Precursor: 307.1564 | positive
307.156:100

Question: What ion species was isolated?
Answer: [M+H]+
Question: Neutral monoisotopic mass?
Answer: 306.1492
Question: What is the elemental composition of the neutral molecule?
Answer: C15H19FN4O2
Question: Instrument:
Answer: Orbitrap ID-X
Question: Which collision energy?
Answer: NCE 20%
